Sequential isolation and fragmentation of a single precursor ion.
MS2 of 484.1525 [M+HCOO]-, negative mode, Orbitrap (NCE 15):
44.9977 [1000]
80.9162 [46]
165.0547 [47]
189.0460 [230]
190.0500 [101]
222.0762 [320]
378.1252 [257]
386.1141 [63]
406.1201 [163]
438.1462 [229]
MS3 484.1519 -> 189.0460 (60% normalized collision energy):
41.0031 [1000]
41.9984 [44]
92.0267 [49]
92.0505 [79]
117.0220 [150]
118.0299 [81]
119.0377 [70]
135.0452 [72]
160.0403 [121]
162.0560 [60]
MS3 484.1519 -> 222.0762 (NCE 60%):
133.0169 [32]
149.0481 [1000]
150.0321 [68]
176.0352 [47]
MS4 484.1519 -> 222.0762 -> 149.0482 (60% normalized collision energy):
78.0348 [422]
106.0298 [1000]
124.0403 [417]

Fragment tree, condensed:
C24H23FN3O7- -(C13H11FN2O3)-> C11H12NO4- -(C3H5O2)-> C8H7NO2-
formula	C23H22FN3O5
smiles	COc1cc(C(C)=O)ccc1OCC(=O)NCCn1nc(-c2ccc(F)cc2)ccc1=O
